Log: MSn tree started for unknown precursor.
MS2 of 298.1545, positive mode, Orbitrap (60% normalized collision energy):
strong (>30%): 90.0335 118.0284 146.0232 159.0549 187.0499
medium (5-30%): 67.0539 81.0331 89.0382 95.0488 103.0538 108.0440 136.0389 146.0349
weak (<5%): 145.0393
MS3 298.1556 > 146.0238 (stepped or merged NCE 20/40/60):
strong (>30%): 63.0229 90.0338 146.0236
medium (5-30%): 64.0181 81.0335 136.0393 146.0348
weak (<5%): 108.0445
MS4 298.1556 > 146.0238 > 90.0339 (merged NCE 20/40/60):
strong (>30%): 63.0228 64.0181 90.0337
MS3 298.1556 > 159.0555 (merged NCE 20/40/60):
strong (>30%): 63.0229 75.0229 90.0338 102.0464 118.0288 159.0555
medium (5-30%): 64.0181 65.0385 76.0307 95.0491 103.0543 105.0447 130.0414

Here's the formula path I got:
C17H20N3O2+ -(C8H13NO)-> C9H7N2O+
{"adduct": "[M+H]+", "formula": "C17H19N3O2", "smiles": "Cc1nnc(-c2ccc(C(=O)N3CCC(C4CC4)C3)cc2)o1"}
